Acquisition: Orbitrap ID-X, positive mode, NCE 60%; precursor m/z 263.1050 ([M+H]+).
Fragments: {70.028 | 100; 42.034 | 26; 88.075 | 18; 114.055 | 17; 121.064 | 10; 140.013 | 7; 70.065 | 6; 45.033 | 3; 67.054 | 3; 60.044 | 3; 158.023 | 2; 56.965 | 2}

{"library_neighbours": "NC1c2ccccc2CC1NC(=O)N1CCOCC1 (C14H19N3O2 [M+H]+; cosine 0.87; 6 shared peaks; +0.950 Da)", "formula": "C10H18N2O4S", "precursor_ion": "C10H19N2O4S+", "fragments": "114.055 C5H8NO2+; 88.075 C4H10NO+; 70.065 C4H8N+; 70.028 C3H4NO+; 42.034 C2H4N+", "smiles": "O=C(NC1CCCS(=O)(=O)C1)N1CCOCC1"}
